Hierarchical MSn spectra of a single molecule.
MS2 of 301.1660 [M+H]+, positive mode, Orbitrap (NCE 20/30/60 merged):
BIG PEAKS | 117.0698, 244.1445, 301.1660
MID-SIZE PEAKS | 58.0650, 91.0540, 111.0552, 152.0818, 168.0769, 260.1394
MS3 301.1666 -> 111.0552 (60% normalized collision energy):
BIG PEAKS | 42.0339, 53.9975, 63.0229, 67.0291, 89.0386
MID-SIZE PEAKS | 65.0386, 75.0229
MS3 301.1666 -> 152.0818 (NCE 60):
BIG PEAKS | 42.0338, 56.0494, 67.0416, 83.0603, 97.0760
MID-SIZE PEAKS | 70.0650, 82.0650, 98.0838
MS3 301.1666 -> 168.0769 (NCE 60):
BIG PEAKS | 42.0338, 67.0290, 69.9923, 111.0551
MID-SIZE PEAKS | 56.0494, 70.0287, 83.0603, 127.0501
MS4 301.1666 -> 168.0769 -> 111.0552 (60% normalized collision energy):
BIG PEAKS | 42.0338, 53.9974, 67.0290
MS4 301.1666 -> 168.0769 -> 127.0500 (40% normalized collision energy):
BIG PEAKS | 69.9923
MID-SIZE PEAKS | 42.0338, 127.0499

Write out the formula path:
C16H21N4O2+ -(C11H14N2O)-> C5H7N2O+
C16H21N4O2+ -(C9H11NO)-> C7H10N3O+
C16H21N4O2+ -(C9H11N)-> C7H10N3O2+ -(C2H3NO)-> C5H7N2O+
C16H21N4O2+ -(C9H11N)-> C7H10N3O2+ -(C2H3N)-> C5H7N2O2+
Q: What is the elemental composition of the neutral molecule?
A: C16H20N4O2
Q: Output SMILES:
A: Cc1nonc1C(=O)N1CCN(C)C(Cc2ccccc2)C1
